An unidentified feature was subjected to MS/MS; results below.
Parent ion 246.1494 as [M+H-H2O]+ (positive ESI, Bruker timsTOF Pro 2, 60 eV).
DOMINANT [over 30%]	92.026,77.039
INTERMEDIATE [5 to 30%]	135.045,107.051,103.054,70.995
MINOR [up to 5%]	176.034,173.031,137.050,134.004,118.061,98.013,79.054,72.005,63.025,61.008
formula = C15H21NO3
smiles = COc1ccc(C(=O)N2CCCCC2C(C)O)cc1
name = 1-[1-(4-methoxybenzoyl)piperidin-2-yl]ethan-1-ol
